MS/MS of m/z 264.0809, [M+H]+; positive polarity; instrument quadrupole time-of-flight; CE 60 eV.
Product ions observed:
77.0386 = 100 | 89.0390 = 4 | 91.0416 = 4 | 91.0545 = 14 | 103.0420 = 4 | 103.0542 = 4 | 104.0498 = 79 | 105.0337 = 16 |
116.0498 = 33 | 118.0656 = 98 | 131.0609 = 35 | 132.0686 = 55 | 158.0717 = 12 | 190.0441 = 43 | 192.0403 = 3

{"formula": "C12H13N3O2S", "smiles": "COC(=O)CSc1nnc(-c2ccccc2)n1C"}
